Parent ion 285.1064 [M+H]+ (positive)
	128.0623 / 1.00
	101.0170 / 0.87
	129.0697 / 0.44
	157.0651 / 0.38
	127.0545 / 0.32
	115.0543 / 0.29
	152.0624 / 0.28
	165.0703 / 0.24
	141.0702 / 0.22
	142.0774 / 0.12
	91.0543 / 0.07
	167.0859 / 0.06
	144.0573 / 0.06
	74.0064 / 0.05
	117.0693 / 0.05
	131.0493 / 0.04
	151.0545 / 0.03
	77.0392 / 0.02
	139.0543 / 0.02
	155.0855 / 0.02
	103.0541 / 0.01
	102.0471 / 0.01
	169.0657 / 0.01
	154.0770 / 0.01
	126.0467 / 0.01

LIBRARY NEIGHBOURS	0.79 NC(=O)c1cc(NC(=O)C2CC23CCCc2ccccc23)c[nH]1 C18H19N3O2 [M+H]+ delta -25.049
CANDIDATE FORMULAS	C11H11F3N6 (-2.1 ppm), C16H16N2OS (+2.8 ppm), C14H18FO3P (+4.8 ppm), C12H22ClFO2S (-7.7 ppm); 31 CHNOPSFCl formulas within 10 ppm
FORMULA	C16H16N2OS
FRAGMENTS	165.0703 C13H9+, 157.0651 C11H9O+, 152.0624 C12H8+, 129.0697 C10H9+, 128.0623 C10H8+, 127.0545 C10H7+, 115.0543 C9H7+, 101.0170 C3H5N2S+
DIAGNOSTIC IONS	91.0543 = benzyl/tropylium
RDBE	10
GROUPS	amide; benzene ring; thiazole
SMILES	O=C(Nc1nccs1)C1CC12CCCc1ccccc12
INSTRUMENT	Bruker timsTOF Pro 2
COLLISION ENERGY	60 eV
CCS	160.3
